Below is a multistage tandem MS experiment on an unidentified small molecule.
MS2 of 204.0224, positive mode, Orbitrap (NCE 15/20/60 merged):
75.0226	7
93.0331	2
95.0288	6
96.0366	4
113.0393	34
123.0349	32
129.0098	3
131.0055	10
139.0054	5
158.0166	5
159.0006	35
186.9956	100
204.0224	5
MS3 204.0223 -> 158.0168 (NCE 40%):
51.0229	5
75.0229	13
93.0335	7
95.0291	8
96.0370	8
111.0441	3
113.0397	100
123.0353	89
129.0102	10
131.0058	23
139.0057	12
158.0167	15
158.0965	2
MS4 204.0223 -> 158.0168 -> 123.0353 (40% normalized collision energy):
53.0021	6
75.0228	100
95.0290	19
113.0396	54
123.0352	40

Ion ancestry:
C8H8ClFNO2+ -(CH2O2)-> C7H6ClFN+
{"adduct": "[M+H]+", "formula": "C8H7ClFNO2", "smiles": "NC(C(=O)O)c1ccc(Cl)c(F)c1"}
